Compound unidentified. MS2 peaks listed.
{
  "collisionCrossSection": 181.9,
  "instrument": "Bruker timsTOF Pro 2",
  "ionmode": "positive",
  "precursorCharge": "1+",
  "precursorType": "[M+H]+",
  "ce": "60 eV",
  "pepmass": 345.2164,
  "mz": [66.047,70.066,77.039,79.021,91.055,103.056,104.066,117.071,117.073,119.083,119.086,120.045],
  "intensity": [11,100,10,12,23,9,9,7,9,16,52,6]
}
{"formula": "C20H28N2O3", "smiles": "Cc1ccccc1C(C)CC(=O)N1CCCC1C(=O)N1CCOCC1"}
